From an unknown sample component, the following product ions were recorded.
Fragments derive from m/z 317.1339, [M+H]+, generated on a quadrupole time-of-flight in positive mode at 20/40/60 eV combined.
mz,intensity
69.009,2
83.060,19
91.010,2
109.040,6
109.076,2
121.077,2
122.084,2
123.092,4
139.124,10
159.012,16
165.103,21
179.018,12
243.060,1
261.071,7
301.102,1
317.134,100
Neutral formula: C12H15F3N6O
Please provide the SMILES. Cn1nc(C(C)(C)C)cc1C(=O)Nc1nnc(C(F)(F)F)[nH]1
